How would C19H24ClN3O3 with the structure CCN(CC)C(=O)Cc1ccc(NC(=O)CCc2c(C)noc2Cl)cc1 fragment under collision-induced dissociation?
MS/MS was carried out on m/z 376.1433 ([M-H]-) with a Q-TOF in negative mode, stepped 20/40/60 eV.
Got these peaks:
major at m/z 299.1407 [C17H19N2O3-].
moderate at m/z 199.0637, 206.1190, 376.1428 [C19H23ClN3O3-].
minor at m/z 92.9984, 106.0438, 108.0450 [C6H6NO-], 340.1664 [C19H22N3O3-].
